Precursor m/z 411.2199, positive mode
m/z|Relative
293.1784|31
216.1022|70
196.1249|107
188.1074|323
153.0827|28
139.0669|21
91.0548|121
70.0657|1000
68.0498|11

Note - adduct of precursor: [M+H]+
Determine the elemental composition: C23H27FN4O2
Label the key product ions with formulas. 293.1784 C15H22FN4O+, 216.1022 C13H14NO2+, 196.1249 C10H15FN3+, 188.1074 C12H14NO+, 91.0548 C7H7+, 70.0657 C4H8N+
Inferred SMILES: O=C(C1CCCN1C(=O)Cc1ccccc1)N1CCCN(c2ncccc2F)CC1
Instrument: Bruker timsTOF Pro 2
CE: 40 eV
Collision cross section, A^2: 187.7
